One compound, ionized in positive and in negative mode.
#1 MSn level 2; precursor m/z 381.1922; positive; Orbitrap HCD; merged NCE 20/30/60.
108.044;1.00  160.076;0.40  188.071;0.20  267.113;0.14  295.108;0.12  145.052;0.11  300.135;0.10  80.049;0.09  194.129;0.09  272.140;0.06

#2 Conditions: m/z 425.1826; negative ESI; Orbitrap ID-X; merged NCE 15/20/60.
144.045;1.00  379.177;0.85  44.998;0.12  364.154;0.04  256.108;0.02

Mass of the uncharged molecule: 380.1849 from 381.1922 as [M+H]+; 380.1844 from 425.1826 as [M+HCOO]-.
1. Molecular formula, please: C21H24N4O3
2. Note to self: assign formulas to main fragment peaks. from the [M+H]+ precursor, 300.135 C16H18N3O3+, 188.071 C11H10NO2+, 160.076 C10H10NO+, 145.052 C9H7NO+, 108.044 C6H6NO+
3. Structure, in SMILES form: COc1ccc2[nH]cc(CC(=O)N3CCN(C(=O)c4cccn4C)CC3)c2c1
